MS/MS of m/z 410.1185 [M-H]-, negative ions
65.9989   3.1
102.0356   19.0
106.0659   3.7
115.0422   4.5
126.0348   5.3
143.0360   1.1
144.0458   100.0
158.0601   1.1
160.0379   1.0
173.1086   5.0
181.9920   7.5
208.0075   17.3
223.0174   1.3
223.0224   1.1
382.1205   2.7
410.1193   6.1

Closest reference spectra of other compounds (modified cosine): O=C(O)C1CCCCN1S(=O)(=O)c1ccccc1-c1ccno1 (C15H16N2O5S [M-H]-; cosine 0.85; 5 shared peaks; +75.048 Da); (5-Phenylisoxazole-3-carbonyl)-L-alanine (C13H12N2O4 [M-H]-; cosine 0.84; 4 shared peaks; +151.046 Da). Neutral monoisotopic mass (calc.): 411.1253. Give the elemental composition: C21H21N3O4S. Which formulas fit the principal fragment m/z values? 208.0075 C9H6NO3S-, 144.0458 C9H6NO-, 102.0356 C7H4N-. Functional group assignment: lactam; sulfonamide; benzene ring. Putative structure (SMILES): Cc1ccc(N2CCCC(NS(=O)(=O)c3ccccc3-c3ccno3)C2=O)cc1. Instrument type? Bruker timsTOF Pro 2. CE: 40 eV. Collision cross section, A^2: 193.3.
